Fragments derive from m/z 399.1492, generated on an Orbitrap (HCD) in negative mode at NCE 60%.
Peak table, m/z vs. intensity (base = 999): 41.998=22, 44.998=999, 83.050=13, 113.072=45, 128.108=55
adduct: [M+HCOO]-
neutral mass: 354.1510
formula: C18H24ClFN2O2
fragments: 128.108 C7H14NO-, 113.072 C5H9N2O-
diagnostic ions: 41.998 = cyanate
smiles: CN(CC1(O)CCCC1)C(=O)NC1CC(c2ccc(F)c(Cl)c2)C1
